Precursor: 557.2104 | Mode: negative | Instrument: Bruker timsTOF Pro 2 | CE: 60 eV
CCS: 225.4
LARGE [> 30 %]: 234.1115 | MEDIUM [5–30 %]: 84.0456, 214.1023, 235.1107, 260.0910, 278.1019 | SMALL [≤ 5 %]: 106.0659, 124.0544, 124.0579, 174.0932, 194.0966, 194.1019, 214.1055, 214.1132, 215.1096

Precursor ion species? [2M-H]-. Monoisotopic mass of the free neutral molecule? 279.1082. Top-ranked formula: C12H16F3NO3. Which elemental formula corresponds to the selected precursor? C24H31F6N2O6-. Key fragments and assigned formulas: 234.1115 C11H15F3NO-, 84.0456 C4H6NO-. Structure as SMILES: O=C(O)C1CC1C(=O)NC1CCCC(C(F)(F)F)C1.
